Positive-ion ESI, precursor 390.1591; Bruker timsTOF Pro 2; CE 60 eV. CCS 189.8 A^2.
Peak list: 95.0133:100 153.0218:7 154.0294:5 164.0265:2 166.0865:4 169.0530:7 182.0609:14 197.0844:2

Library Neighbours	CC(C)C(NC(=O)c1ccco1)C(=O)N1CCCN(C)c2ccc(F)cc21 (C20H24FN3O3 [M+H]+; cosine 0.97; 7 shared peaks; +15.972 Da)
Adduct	[M+H]+
Neutral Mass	389.1506
Candidate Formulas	C20H24ClN3O3 (+3.1 ppm), C10H19F4N9O3 (-7.4 ppm), C15H26F3NO5S (+8.9 ppm), C21H25FNO3P (-9.7 ppm); 104 CHNOPSFCl formulas within 10 ppm
Formula	C20H24ClN3O3
Precursor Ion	C20H25ClN3O3+
Fragments	169.0530 C8H10ClN2+; 166.0865 C9H12NO2+; 153.0218 C7H6ClN2+; 95.0133 C5H3O2+
Smiles	CC(C)C(NC(=O)c1ccco1)C(=O)N1CCCN(C)c2ccc(Cl)cc21
